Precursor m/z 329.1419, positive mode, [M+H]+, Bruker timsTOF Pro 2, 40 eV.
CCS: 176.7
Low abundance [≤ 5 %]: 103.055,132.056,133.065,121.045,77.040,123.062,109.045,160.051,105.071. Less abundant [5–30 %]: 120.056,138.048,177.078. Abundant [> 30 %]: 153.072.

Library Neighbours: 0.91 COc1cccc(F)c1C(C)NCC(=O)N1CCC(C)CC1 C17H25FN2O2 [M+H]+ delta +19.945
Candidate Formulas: C15H22FN2O3P (-1.8 ppm), C17H17FN4O2 (+3.3 ppm), C10H25N4O4PS (+3.7 ppm), C18H26Cl2O (-4.4 ppm); 51 CHNOPSFCl formulas within 10 ppm
Formula: C17H17FN4O2
Precursor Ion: C17H18FN4O2+
Groups: amide, methoxy, benzene ring, aryl fluoride
Smiles: c1ccc2c(c1)nnn2CC(=O)NC(C)c1ccc(OC)c(F)c1
